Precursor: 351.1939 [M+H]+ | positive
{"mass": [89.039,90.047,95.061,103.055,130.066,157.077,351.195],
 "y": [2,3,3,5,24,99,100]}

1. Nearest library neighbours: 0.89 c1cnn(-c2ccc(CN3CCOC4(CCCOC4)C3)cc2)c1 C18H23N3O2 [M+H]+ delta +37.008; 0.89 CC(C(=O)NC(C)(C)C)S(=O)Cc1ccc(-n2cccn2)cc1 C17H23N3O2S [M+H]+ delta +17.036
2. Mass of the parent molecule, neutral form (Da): 350.1855
3. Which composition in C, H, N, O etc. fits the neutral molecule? C19H22N6O
4. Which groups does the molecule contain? lactam, secondary amine, benzene ring, imidazole, pyrazole
5. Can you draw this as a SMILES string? Cn1nccc1C1NC(=O)CCC1NCc1ccc(-n2ccnc2)cc1
6. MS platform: Bruker timsTOF Pro 2
7. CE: 20/40/60 eV combined
8. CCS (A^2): 182.7
